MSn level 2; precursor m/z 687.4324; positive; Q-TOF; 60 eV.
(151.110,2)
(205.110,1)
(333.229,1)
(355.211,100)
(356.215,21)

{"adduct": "[2M+Na]+", "formula": "C18H28N4O2", "groups": "amide; methoxy; pyrrolidine", "smiles": "COC1CC(c2nncn2C)N(C(=O)C=C2CCC(C)(C)CC2)C1"}
